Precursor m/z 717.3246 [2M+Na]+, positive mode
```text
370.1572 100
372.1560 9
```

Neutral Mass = 347.1667
Formula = C18H25N3O2S
Instrument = Bruker timsTOF Pro 2
Collision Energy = 40 eV
Ccs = 271.8
